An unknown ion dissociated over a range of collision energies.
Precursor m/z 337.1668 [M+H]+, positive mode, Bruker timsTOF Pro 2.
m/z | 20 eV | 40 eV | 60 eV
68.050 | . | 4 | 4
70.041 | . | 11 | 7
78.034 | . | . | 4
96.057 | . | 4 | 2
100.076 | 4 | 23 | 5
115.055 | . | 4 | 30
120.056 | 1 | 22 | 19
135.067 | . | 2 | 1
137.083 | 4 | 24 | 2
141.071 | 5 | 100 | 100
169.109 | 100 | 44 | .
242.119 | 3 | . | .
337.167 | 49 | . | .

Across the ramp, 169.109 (C7H13N4O+) is the base peak at the low end and 141.071 (C11H9+) at the high end.
Fragment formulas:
169.109 C7H13N4O+, 141.071 C11H9+, 137.083 C6H9N4+, 120.056 C6H6N3+, 100.076 C5H10NO+, 70.041 C2H4N3+
Which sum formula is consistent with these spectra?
C19H20N4O2
Translate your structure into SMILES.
COC1CC(c2ncn[nH]2)N(C(=O)Cc2cccc3ccccc23)C1
